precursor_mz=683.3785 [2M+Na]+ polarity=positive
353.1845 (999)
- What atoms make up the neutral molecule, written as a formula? C19H26N2O3
- Fragment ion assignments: 353.1845 C19H26N2NaO3+
- MS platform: Bruker timsTOF Pro 2
- Which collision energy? 40 eV
- CCS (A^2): 267.0
